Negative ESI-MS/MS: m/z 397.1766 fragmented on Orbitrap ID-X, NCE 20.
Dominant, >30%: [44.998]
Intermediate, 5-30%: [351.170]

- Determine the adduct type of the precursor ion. [M+HCOO]-
- Exact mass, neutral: 352.1787
- Candidate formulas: C11H22F2N8O3 (+0.3 ppm), C21H24N2O3 (-0.8 ppm), C18H28ClF3O (+0.9 ppm), C9H24F4N8S (+0.9 ppm), C13H26ClFN6O2 (-1.7 ppm); 22 CHNOPSFCl formulas within 5 ppm
- Neutral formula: C21H24N2O3
- Precursor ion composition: C22H25N2O5-
- Connectivity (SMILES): C(NC(=O)CCc1ccccc1)C1CC(=O)N(c2ccc(OC)cc2)C1
